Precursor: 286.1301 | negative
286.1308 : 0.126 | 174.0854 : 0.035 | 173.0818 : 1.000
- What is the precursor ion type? [M-H]-
- what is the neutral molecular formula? C13H21NO6
- Which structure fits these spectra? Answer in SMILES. CC(OCC1CCCO1)C(=O)N1CCOCC1C(=O)O
- Which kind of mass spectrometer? Bruker timsTOF Pro 2
- CE: 20 eV
- CCS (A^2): 167.1
